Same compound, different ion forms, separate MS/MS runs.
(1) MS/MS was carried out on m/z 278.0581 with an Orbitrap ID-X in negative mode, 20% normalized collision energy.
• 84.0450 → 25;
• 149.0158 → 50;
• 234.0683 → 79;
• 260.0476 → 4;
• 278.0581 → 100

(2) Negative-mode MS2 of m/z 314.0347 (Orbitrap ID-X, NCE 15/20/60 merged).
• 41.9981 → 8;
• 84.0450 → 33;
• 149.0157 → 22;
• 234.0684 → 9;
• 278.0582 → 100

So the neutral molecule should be 279.0654 from 278.0581 as [M-H]-, 279.0653 from 314.0347 as [M+Cl]-.
Question: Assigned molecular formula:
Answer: C14H14ClNO3
Question: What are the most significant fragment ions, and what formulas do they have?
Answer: from the [M-H]- precursor, 260.0476 C14H11ClNO2-; 234.0683 C13H13ClNO-; 149.0158 C9H6Cl-; 84.0450 C4H6NO-
Question: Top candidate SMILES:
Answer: O=C(O)C1CC1C(=O)NC1CCc2c(Cl)cccc21
